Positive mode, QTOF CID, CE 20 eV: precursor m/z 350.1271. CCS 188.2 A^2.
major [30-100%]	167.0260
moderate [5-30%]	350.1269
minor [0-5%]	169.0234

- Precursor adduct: [M+H]+
- So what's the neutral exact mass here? 349.1193
- Molecular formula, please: C17H20ClN3O3
- Major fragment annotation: 167.0260 C9H8ClO+
- Name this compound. 2-chloro-4,5-dimethyl-N-{[5-(oxan-3-yl)-1,3,4-oxadiazol-2-yl]methyl}benzamide
- Elucidated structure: o1c(CNC(=O)c2cc(C)c(C)cc2Cl)nnc1C1CCCOC1
